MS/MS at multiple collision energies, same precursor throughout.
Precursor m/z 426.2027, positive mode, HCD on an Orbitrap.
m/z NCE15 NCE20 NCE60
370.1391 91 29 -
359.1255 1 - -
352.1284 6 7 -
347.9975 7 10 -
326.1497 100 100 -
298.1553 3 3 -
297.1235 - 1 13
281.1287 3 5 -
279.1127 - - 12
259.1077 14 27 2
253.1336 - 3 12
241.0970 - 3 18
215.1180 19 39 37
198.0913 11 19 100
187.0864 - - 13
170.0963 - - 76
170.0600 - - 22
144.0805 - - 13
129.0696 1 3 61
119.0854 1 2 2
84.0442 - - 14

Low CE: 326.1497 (C18H20N3O3+) most intense. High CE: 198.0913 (C13H12NO+) most intense.
Q: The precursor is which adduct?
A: [M+H]+
Q: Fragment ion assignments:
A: 370.1391 C19H20N3O5+, 326.1497 C18H20N3O3+, 297.1235 C17H17N2O3+, 279.1127 C17H15N2O2+, 259.1077 C14H15N2O3+, 253.1336 C16H17N2O+, 241.0970 C14H13N2O2+, 215.1180 C13H15N2O+
Q: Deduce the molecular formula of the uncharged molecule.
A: C23H27N3O5
Q: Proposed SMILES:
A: c12c(C#CCCCNC(=O)OC(C)(C)C)cccc1C(=O)N(C1CCC(=O)NC1=O)C2
Q: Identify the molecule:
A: tert-Butyl (5-(2-(2,6-dioxopiperidin-3-yl)-1-oxoisoindolin-4-yl)pent-4-yn-1-yl)carbamate
